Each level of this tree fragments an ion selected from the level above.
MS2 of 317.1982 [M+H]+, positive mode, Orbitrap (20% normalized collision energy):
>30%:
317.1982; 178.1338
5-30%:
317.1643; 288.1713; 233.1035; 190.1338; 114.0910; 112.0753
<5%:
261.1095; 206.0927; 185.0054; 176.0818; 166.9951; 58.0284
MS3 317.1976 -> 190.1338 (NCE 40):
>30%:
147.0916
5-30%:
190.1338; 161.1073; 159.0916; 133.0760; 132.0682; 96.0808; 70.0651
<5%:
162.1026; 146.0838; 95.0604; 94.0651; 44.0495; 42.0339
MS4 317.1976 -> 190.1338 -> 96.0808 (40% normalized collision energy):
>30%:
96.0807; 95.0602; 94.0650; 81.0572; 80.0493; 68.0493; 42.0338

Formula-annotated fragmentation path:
C17H25N4O2+ -(C6H9NO2)-> C11H16N3+ -(C5H6N2)-> C6H10N+
{"formula": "C17H24N4O2", "name": "5-methyl-5-[4-(4-methylpyrimidin-2-yl)piperidine-1-carbonyl]piperidin-2-one", "smiles": "Cc1ccnc(C2CCN(C(=O)C3(C)CCC(=O)NC3)CC2)n1"}
